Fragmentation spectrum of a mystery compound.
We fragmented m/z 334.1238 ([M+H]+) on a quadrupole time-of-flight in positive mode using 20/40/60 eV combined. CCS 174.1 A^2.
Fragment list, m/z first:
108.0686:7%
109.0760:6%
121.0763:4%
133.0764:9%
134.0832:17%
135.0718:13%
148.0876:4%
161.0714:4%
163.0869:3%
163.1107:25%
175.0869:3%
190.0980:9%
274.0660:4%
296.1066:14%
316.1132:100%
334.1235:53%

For [M+H]+ the neutral molecule weighs 334.1238 - 1.0073 = 333.1165.
Mass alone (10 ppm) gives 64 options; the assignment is C13H20FN3O4S, error +2.0 ppm, RDBE 5.
Working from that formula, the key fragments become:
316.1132 C13H19FN3O3S+, loss of water (H2O)
296.1066 C13H18N3O3S+, loss of FH3O
274.0660 C10H13FN3O3S+, loss of C3H8O
190.0980 C10H12N3O+, loss of C3H9FO3S
161.0714 C9H9N2O+, loss of C4H12FNO3S
135.0718 C5H13NOS+, loss of C8H8FN2O3
133.0764 C8H9N2+, loss of C5H12FNO4S
109.0760 C6H9N2+, loss of C7H12FNO4S
108.0686 C6H8N2+, loss of C7H13FNO4S
Which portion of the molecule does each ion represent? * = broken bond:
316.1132 *C(=O)c1[nH]c(C2CCCN(S(=O)(=O)CCCF)C2)nc1C
296.1066 *CCCS(=O)(=O)N1CCCC(c2nc(C)c(C(*)=O)[nH]2)C1
190.0980 *C(=O)c1[nH]c(C2CCCN(*)C2)nc1C
Structure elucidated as Cc1nc(C2CCCN(S(=O)(=O)CCCF)C2)[nH]c1C(=O)O; its formula is C13H20FN3O4S.
